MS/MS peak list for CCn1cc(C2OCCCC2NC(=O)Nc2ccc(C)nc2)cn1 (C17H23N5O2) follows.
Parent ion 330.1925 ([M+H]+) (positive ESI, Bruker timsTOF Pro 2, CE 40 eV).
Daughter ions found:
135.0562 100
179.1185 65
109.0766 55
151.0877 23
83.0497 11
123.0923 10
97.0766 7
CCS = 179.6
